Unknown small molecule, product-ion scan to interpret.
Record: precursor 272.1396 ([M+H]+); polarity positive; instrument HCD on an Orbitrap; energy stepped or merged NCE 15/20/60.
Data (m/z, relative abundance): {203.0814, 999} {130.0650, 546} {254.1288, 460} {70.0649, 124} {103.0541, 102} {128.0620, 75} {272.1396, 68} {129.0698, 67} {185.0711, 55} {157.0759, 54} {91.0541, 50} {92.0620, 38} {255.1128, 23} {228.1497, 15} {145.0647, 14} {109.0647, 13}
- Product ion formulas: 254.1288 C15H16N3O+; 185.0711 C11H9N2O+; 70.0649 C4H8N+
- Neutral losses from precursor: H2O (water) to 254.1288
- So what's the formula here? C15H17N3O2
- Identify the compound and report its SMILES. Cc1ccc(-c2cc(C(=O)NC3(CO)CC3)[nH]n2)cc1
